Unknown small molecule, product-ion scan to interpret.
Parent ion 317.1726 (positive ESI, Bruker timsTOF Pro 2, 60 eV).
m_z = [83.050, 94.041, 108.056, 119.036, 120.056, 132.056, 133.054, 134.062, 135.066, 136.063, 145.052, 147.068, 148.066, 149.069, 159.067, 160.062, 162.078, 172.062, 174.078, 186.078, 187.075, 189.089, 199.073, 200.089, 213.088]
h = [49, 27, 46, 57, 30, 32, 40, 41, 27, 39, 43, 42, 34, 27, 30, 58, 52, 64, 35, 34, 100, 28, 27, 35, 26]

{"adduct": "[M+H]+", "formula": "C15H20N6O2", "smiles": "CC1CN(c2ncnc(-n3cccn3)c2N)CC2(CCOC2)O1"}
